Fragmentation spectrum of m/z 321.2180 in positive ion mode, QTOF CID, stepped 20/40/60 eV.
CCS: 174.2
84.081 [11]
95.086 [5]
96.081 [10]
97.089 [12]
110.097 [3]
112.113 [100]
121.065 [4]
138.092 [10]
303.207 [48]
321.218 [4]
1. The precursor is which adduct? [M+H]+
2. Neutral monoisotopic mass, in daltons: 320.2100
3. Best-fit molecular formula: C18H28N2O3
4. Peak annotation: 303.207 C18H27N2O2+, 112.113 C7H14N+, 97.089 C6H11N+
5. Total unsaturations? 6
6. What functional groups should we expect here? alcohol; urea; benzene ring; pyrrolidine
7. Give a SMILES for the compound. C1CCN(C(=O)NCCc2cccc(OCC)c2)C1C(C)(C)O
8. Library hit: N-[2-(3-ethoxyphenyl)ethyl]-2-(2-hydroxypropan-2-yl)pyrrolidine-1-carboxamide
